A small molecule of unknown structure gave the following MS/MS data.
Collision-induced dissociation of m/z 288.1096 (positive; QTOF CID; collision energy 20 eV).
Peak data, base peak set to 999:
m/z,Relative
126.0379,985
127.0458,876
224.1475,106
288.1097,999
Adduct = [M+H]+
Formula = C13H21NO2S2
Smiles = Cc1nc(CS(=O)(=O)CC2CCCCC2)sc1C
